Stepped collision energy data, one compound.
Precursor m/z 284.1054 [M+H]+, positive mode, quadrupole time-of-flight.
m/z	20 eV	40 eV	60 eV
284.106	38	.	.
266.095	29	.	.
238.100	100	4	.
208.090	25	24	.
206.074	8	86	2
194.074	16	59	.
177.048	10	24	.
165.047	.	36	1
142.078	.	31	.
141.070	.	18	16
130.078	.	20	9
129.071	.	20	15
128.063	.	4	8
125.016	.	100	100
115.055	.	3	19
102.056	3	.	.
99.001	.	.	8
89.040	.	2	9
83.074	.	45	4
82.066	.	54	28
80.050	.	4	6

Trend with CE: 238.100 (C13H17ClNO+) dominant early, 125.016 (C7H6Cl+) dominant late.
FRAGMENTS: 266.095 C14H17ClNO2+; 238.100 C13H17ClNO+; 208.090 C12H15ClN+; 206.074 C12H13ClN+; 194.074 C11H13ClN+; 177.048 C11H10Cl+; 165.047 C10H10Cl+; 142.078 C11H10+
FORMULA: C14H18ClNO3
SMILES: C(OC)C(=O)N1CCC(O)(Cc2cccc(Cl)c2)C1
